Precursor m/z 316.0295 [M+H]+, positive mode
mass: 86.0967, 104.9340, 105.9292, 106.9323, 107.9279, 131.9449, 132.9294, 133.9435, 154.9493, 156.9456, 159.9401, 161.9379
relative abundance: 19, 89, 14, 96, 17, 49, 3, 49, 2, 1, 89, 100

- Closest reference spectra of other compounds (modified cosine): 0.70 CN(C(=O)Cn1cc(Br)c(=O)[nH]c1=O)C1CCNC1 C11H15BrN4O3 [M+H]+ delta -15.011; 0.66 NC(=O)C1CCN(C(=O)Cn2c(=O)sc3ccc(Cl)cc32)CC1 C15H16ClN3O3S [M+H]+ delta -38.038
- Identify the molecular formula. C11H14BrN3O3
- Best-matching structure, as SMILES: c1c(Br)c(=O)[nH]c(=O)n1CC(=O)N(CC)C1CC1
- Instrument: Bruker timsTOF Pro 2
- Which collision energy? 60 eV
- CCS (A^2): 160.6
